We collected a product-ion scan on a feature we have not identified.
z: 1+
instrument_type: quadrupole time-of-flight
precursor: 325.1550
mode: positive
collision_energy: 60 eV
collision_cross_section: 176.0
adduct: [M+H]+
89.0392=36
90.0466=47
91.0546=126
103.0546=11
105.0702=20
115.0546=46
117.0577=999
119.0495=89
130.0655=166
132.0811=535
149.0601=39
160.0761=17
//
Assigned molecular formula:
C19H20N2O3
Structure, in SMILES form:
COC(=O)c1cccc(CNC(=O)C2CCCc3cccnc32)c1
